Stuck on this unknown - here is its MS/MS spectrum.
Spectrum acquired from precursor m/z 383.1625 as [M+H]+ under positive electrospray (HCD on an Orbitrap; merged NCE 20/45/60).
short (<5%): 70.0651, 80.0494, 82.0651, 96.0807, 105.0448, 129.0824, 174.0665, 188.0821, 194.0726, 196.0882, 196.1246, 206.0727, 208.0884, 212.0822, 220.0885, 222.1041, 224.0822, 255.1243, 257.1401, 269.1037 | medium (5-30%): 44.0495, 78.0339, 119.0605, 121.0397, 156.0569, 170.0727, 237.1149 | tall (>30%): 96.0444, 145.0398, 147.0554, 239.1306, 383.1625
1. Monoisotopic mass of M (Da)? 382.1554
2. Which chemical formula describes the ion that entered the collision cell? C19H20FN6O2+
3. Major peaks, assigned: 239.1306 C11H16FN4O+; 170.0727 C7H9FN3O+; 156.0569 C6H7FN3O+; 147.0554 C8H7N2O+; 145.0398 C8H5N2O+; 121.0397 C6H5N2O+; 119.0605 C7H7N2+; 44.0495 C2H6N+
4. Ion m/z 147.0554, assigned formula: C8H7N2O+
5. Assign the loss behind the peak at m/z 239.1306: C8H4N2O
6. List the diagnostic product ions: 70.0651 = pyrrolinium (proline/pyrrolidine immonium)
7. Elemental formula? C19H19FN6O2
8. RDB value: 13
9. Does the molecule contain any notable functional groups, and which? aniline nitrogen, pyridine, pyrrolidine, pyrimidine, aryl fluoride
10. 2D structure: Cc1nc(N2CC3CN(c4cc(=O)n5ccccc5n4)CC3C2)[nH]c(=O)c1F
